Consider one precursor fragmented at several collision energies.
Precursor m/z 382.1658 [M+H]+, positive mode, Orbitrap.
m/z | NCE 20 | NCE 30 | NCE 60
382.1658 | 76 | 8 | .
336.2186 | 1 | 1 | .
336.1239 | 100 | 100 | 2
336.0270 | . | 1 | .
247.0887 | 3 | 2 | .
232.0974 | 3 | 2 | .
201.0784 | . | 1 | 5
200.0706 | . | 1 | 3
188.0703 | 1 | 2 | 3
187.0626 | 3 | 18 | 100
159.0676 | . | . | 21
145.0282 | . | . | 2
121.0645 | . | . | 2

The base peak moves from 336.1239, C20H18NO4+, at the lowest energy to 187.0626, C11H9NO2+, at the highest.
Which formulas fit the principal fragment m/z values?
336.1239 C20H18NO4+, 187.0626 C11H9NO2+, 159.0676 C10H9NO+
Empirical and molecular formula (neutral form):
C22H23NO5
Best-matching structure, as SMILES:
c1ccc(OCC(=O)c2ccc(OC)cc2)c2ccn(CCOCC)c(=O)c12
